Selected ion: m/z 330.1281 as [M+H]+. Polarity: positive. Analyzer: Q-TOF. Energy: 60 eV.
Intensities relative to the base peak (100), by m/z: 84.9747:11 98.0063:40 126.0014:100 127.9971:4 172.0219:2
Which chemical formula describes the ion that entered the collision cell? C17H20N3O2S+
What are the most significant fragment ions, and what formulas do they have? 126.0014 C5H4NOS+; 98.0063 C4H4NS+
Can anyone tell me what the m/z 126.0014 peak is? C5H4NOS+
What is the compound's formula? C17H19N3O2S
What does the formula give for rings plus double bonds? 10
Assigned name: 2-methyl-N-[2-methyl-3-(pyrrolidine-1-carbonyl)phenyl]-1,3-thiazole-4-carboxamide
Which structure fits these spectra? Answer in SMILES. Cc1nc(C(=O)Nc2cccc(C(=O)N3CCCC3)c2C)cs1
